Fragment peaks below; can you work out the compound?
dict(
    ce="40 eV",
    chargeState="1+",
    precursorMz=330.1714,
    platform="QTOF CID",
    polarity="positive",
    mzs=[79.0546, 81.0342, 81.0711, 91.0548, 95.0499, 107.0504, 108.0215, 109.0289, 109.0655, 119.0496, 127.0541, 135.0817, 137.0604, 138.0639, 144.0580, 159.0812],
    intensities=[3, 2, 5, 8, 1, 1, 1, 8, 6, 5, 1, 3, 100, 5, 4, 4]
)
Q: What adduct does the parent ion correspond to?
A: [M+H]+
Q: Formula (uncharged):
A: C19H23NO4
Q: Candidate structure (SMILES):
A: COc1cccc(C2CC(O)CN2C(=O)c2ccoc2CCC)c1
Q: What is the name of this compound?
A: 5-(3-methoxyphenyl)-1-(2-propylfuran-3-carbonyl)pyrrolidin-3-ol
